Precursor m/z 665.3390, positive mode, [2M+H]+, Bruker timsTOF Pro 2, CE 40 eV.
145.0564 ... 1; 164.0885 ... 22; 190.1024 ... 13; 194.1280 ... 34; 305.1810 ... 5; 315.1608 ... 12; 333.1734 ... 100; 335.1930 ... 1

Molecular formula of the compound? C17H21FN4O2
Major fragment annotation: 194.1280 C10H16N3O+
Please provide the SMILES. COCCn1cc(NC2CCCN(c3ccccc3F)C2=O)cn1
